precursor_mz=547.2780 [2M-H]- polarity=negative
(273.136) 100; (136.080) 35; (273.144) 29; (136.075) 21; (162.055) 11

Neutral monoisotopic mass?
274.1430
What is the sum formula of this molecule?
C14H18N4O2
Predicted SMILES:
Cc1cc(NC(=O)NCCc2ccc(O)cc2)nn1C
Which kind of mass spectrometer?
Bruker timsTOF Pro 2
CE:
20/40/60 eV combined
Collision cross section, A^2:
226.7
